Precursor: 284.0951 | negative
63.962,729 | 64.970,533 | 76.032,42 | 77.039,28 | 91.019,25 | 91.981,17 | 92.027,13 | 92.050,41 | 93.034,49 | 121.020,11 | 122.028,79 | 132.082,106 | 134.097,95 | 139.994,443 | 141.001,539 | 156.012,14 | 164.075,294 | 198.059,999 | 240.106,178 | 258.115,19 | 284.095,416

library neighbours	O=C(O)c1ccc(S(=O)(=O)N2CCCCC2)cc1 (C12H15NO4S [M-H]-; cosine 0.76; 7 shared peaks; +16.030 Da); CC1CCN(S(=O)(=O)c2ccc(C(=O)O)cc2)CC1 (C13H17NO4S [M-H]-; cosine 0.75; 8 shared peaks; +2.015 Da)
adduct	[M-H]-
formula	C13H19NO4S
fragments	198.059 C9H12NO2S-, 141.001 C6H5O2S-, 139.994 C6H4O2S-, 64.970 HO2S-, 63.962 O2S-
class	Benzene and substituted derivatives / Benzenesulfonamides
smiles	CCCN(CCC)S(=O)(=O)c1ccc(C(=O)O)cc1
name	probenecid
instrument	Orbitrap ID-X, MSn scans merged into one pseudo-MS2
collision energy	NCE 20/30/40/60 merged
